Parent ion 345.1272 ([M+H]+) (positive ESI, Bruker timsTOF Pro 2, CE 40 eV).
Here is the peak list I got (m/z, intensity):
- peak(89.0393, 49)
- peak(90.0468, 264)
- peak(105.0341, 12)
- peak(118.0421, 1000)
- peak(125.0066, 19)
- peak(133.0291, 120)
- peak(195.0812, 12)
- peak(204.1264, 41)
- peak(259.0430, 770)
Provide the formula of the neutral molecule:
C18H20N2O3S
Candidate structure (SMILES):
NC1CCN(C(=O)c2cccc(CS(=O)(=O)c3ccccc3)c2)C1
